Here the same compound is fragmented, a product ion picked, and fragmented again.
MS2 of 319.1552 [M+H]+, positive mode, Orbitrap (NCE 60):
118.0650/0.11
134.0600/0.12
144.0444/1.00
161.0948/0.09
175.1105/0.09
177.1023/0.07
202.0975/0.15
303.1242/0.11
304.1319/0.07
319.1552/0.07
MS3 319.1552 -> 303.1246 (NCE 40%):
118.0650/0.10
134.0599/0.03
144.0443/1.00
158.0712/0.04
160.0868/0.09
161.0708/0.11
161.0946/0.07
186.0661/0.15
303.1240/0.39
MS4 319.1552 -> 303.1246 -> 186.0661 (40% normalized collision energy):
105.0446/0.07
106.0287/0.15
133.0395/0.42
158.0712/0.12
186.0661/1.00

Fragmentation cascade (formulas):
C19H19N4O+ -(CH4)-> C18H15N4O+ -(C8H7N)-> C10H8N3O+
Question: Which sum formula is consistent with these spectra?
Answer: C19H18N4O
Question: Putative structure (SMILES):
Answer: CC(C)c1nc2ccc(NC(=O)c3cccc4[nH]ccc34)cc2[nH]1
Question: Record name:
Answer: EiM08-38465
